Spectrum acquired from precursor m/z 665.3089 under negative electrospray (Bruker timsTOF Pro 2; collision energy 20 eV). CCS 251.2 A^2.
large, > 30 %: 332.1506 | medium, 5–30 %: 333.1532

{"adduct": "[2M-H]-", "formula": "C18H23NO5", "fragments": "332.1506 C18H22NO5-"}
